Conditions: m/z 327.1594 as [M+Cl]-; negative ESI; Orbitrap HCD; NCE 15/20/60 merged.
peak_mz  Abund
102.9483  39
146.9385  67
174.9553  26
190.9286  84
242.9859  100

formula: C15H24N4O2
smiles: CC(Cn1cc(C2CC2)nn1)NC(=O)C1(C)CCCOC1
